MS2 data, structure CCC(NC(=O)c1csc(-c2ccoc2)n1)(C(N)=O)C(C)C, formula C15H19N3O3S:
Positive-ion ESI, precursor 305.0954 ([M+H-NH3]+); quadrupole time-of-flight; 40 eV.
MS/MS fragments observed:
106.0291 : 0.09
150.0016 : 0.16 = C7H4NOS+
177.9964 : 1.00 = C8H4NO2S+
196.0067 : 0.02
